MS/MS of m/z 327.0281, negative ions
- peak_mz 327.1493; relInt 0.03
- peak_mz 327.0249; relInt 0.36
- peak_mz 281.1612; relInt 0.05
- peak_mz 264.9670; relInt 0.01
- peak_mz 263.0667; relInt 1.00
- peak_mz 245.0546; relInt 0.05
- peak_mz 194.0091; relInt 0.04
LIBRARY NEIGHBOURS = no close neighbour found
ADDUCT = [M-H]-
FORMULA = C13H13FN2O3S2
RDBE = 8
SMILES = CC1CC(NC(=O)c2cc(F)c[nH]2)c2ccsc2S1(=O)=O
INSTRUMENT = Bruker timsTOF Pro 2
COLLISION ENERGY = 20 eV
CCS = 177.3
